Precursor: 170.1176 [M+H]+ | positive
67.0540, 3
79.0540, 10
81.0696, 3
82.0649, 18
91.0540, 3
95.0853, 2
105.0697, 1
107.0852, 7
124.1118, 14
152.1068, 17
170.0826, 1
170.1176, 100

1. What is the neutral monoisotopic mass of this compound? 169.1103
2. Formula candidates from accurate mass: C9H15NO2 (+0.3 ppm)
3. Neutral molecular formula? C9H15NO2
4. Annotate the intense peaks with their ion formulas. 152.1068 C9H14NO+, 124.1118 C8H14N+, 107.0852 C8H11+, 82.0649 C5H8N+, 79.0540 C6H7+
5. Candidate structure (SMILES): O=C(O)C1CCC2CCNC2C1
6. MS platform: Orbitrap ID-X
7. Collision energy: stepped or merged NCE 20/45/60
